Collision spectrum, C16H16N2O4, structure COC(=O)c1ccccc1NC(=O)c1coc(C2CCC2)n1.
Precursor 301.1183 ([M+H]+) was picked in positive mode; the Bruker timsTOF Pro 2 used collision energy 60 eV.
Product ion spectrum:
77.039 170
90.034 152
92.050 85
94.029 118
104.050 220
114.034 999
120.045 125
122.024 158
130.029 486
132.045 427
140.049 173
142.029 420
146.024 161
167.060 275
195.056 661
213.066 630
